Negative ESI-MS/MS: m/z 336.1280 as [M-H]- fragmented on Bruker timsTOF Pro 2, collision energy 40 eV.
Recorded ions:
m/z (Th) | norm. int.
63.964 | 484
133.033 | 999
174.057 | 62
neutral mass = 337.1348
candidate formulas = C17H23NO4S (+1.5 ppm), C12H21ClF5N3 (+2.6 ppm), C13H23NO9 (-5.9 ppm), C8H22F3N7S2 (+6.7 ppm); 50 CHNOPSFCl formulas within 10 ppm
formula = C17H23NO4S
fragments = 174.057 C10H8NO2-, 133.033 C5H9O2S-, 63.964 O2S-
smiles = O=C(CCS(=O)(=O)C1CCCC1)NC1CCOc2ccccc21
